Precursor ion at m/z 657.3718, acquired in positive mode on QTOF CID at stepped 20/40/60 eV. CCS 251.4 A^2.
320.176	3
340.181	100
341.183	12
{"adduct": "[2M+Na]+", "formula": "C15H25F2N3O2"}
